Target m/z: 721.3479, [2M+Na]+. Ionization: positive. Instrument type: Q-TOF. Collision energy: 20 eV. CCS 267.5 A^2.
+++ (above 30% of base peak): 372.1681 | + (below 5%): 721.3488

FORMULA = C21H23N3O2
